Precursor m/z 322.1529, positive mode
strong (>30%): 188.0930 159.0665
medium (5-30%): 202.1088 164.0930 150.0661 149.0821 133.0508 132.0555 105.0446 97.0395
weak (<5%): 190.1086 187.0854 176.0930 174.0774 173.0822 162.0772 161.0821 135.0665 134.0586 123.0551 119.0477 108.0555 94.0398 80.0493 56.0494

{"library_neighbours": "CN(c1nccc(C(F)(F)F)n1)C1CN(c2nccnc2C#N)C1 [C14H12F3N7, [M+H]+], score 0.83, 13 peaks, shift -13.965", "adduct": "[M+H]+", "candidate_formulas": "C12H16FN9O (-1.7 ppm), C15H15N9 (+1.8 ppm), C11H20FN5O5 (+2.4 ppm), C14H20ClN7 (-3.9 ppm), C16H23ClF3N (-4.6 ppm); 15 CHNOPSFCl formulas within 5 ppm", "formula": "C15H15N9", "fragments": "188.0930 C9H10N5+; 164.0930 C7H10N5+; 159.0665 C8H7N4+", "smiles": "CN(c1ncnc2c1ncn2C)C1CN(c2nccnc2C#N)C1", "instrument": "Orbitrap ID-X", "collision_energy": "60% (normalized)"}
